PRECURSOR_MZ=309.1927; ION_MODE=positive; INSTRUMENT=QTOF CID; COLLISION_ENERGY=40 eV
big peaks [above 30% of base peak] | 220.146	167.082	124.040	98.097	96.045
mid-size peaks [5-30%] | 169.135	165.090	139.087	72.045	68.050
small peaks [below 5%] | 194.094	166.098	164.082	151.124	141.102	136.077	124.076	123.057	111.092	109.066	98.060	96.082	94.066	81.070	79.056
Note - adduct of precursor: [M+H]+
Determine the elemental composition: C15H24N4O3
Any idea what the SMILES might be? N1(C(=O)c2oc(C)nc2C)CCN(C(=O)N(C)C)CC1(C)C
